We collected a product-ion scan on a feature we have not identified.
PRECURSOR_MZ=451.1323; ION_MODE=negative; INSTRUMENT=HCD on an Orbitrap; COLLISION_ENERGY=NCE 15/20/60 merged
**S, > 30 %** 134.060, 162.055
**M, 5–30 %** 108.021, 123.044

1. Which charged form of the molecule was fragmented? [M+HCOO]-
2. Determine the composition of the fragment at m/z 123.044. C7H7O2-
3. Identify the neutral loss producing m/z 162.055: C15H15NO3S
4. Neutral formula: C23H22N2O3S
5. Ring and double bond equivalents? 14
6. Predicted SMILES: COc1ccccc1OCC(=O)N(C)C(c1cccs1)c1c[nH]c2ccccc12
